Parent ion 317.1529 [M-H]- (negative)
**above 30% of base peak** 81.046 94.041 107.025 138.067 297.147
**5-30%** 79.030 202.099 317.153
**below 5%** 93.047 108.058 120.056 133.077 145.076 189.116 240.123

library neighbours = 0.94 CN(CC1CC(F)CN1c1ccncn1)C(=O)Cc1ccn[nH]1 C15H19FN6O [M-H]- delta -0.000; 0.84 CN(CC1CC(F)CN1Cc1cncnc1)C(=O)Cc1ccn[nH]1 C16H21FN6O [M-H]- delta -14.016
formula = C15H19FN6O
fragments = 138.067 C6H8N3O-, 107.025 C5H3N2O-, 94.041 C4H4N3-
smiles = CN(CC1CC(F)CN1c1cccnn1)C(=O)Cc1ccn[nH]1
instrument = Bruker timsTOF Pro 2
collision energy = 20/40/60 eV combined
ccs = 179.4
